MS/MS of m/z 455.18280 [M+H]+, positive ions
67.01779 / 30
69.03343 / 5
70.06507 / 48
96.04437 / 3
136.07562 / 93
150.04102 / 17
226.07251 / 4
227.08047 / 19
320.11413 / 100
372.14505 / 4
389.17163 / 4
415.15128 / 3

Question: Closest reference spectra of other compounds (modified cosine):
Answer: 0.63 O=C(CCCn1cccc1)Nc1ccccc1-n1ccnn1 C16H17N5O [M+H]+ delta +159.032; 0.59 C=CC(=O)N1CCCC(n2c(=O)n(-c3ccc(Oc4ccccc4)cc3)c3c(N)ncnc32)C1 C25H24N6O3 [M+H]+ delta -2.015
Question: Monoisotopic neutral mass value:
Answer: 454.1753
Question: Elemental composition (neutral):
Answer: C25H22N6O3
Question: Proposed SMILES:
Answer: CC#CC(=O)N1CCC(n2c(=O)n(-c3ccc(Oc4ccccc4)cc3)c3c(N)ncnc32)C1
Question: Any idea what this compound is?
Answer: Tirabrutinib
Question: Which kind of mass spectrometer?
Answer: Orbitrap ID-X
Question: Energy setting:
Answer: NCE 45%
